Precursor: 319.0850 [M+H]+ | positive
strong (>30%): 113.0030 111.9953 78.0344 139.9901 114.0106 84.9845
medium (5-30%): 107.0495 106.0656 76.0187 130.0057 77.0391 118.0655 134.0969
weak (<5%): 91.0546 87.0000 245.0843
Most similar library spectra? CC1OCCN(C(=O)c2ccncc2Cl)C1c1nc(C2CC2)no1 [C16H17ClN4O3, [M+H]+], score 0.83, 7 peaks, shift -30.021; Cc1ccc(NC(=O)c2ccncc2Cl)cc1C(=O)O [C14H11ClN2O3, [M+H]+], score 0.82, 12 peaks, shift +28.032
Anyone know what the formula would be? C16H15ClN2O3
Assign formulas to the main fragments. 139.9901 C6H3ClNO+, 134.0969 C9H12N+, 118.0655 C8H8N+, 114.0106 C5H5ClN+, 111.9953 C5H3ClN+, 78.0344 C5H4N+, 77.0391 C6H5+, 76.0187 C5H2N+
Any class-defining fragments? 77.0391 = phenyl
What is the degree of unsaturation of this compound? 10
What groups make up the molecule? carboxylic acid, amide, benzene ring, pyridine, aryl chloride
Structure, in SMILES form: CC(C)(C(=O)O)c1ccc(NC(=O)c2ccncc2Cl)cc1
Which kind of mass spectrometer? Bruker timsTOF Pro 2
Which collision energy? 60 eV
CCS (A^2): 170.2
